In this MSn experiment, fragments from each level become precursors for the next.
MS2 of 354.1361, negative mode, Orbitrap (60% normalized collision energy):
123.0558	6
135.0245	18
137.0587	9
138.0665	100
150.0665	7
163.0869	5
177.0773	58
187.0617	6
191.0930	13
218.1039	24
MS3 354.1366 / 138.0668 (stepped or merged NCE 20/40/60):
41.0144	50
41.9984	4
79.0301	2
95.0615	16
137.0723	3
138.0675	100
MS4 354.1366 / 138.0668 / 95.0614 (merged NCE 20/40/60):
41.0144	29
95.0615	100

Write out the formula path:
C18H17FN5O2-, minus C12H9FN2O gives C6H8N3O-, minus CHNO gives C5H7N2-
1. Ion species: [M-H]-
2. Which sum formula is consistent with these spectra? C18H18FN5O2
3. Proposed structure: c1(-n2nc(C)cc2NC(=O)Cc2ccc(F)cc2)nc(=O)c(C)c(C)[nH]1
